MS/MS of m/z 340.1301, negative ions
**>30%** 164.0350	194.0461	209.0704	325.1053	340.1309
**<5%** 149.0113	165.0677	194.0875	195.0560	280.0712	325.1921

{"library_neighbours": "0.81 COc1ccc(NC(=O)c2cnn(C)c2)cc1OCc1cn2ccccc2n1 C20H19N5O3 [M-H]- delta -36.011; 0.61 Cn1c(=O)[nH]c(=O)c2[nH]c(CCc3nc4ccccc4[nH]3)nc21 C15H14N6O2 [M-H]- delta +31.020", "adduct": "[M-H]-", "neutral_mass": "341.1376", "candidate_formulas": "C18H19N3O4 (-0.5 ppm), C12H28N3O2PS2 (+3.9 ppm), C16H18F3N3O2 (+6.6 ppm), C9H24N7O3PS (-7.4 ppm); 59 CHNOPSFCl formulas within 10 ppm", "formula": "C18H19N3O4", "precursor_ion": "C18H18N3O4-", "neutral_losses": "CH3 (a methyl radical) to 325.1053", "smiles": "c1cc(NC(=O)COC)cc(OCc2cn3ccccc3n2)c1OC", "instrument": "Bruker timsTOF Pro 2", "collision_energy": "20 eV", "ccs": "181.9"}
